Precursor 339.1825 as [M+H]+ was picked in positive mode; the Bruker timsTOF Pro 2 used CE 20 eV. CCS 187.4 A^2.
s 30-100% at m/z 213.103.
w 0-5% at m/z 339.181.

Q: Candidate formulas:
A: C19H22N4O2 (+2.8 ppm), C15H27FO7 (+3.4 ppm), C11H26N6O4S (+4.7 ppm), C14H23ClN8 (+5.3 ppm), C12H27FN6S2 (+8.7 ppm); 37 CHNOPSFCl formulas within 10 ppm
Q: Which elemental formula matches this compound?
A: C19H22N4O2
Q: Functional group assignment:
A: amide, benzene ring, pyrazole
Q: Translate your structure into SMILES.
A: CCCc1c(C(=O)NCc2nc(C)c(C)o2)cnn1-c1ccccc1
Q: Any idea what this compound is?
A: N-[(4,5-dimethyl-1,3-oxazol-2-yl)methyl]-1-phenyl-5-propyl-1H-pyrazole-4-carboxamide
